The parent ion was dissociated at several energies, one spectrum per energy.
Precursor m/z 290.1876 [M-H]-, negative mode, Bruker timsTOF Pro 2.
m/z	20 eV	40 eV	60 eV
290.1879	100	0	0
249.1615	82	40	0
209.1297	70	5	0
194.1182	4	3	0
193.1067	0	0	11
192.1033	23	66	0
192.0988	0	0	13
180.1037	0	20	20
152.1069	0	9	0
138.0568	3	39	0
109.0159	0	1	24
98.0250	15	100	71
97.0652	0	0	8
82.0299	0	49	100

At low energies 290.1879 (C16H24N3O2-) dominates the spectrum; 82.0299 (C4H4NO-) does so at high energies.
FRAGMENTS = 249.1615 C14H21N2O2-; 209.1297 C11H17N2O2-; 192.1033 C11H14NO2-; 180.1037 C10H14NO2-; 138.0568 C7H8NO2-; 109.0159 C5H3NO2-; 98.0250 C4H4NO2-; 82.0299 C4H4NO-
FORMULA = C16H25N3O2
SMILES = CCC(CC#N)NC(=O)C1CC(=O)N(C2CCCCC2)C1
